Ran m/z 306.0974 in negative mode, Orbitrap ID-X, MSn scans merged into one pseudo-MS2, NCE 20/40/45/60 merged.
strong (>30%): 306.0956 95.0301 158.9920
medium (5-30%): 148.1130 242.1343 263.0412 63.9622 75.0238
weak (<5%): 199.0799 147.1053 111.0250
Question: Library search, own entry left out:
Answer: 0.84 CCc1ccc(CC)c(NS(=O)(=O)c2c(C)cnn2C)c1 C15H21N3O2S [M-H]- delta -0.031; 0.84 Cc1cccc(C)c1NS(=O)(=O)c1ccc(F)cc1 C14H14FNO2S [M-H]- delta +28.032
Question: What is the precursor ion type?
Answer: [M-H]-
Question: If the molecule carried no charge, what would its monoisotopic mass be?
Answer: 307.1042
Question: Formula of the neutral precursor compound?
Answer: C16H18FNO2S
Question: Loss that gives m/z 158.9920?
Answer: C10H13N
Question: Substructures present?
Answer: aniline nitrogen; sulfonamide; benzene ring; aryl fluoride
Question: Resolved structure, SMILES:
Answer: CCCCc1ccc(NS(=O)(=O)c2ccc(F)cc2)cc1
